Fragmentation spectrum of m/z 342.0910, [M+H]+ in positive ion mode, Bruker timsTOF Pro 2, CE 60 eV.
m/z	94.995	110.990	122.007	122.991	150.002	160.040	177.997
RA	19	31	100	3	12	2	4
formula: C17H15N3O3S
name: N-[2-methyl-4-(methylcarbamoyl)phenyl]-5-(thiophen-2-yl)-1,3-oxazole-4-carboxamide
smiles: CNC(=O)c1ccc(NC(=O)c2ncoc2-c2cccs2)c(C)c1
